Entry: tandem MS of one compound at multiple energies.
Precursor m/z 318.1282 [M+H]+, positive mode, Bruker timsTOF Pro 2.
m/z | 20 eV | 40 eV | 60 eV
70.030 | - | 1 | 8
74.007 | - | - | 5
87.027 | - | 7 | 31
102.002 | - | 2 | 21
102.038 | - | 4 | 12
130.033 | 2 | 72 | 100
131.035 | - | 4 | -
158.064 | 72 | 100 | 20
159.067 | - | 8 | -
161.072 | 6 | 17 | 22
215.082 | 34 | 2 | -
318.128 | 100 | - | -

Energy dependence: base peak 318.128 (C16H20N3O2S+) at low CE -> 130.033 (C5H8NOS+) at high CE.
{"fragments": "215.082 C12H11N2O2+; 161.072 C9H9N2O+; 158.064 C7H12NOS+; 130.033 C5H8NOS+; 102.038 C4H8NS+; 102.002 C3H4NOS+; 87.027 C4H7S+", "formula": "C16H19N3O2S", "smiles": "Cc1nc2ccccc2c(=O)n1CCC(=O)N1CCSCC1"}
